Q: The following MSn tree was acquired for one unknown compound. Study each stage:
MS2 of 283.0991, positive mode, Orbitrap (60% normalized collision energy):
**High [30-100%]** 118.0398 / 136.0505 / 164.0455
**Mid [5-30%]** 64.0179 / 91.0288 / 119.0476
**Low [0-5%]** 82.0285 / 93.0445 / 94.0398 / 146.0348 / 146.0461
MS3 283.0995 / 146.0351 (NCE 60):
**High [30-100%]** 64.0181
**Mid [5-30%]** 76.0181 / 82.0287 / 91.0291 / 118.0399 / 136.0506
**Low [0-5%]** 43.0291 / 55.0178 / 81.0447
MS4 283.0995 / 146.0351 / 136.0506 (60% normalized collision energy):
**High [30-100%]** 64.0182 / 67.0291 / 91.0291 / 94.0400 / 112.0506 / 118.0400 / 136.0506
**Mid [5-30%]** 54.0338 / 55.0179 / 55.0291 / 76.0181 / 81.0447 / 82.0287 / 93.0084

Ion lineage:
C15H12FN4O+, minus C8H8FN gives C7H4N3O+
adduct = [M+H]+
formula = C15H11FN4O
smiles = O=C(c1ccnc2nc[nH]c12)N1CCc2ccc(F)cc21
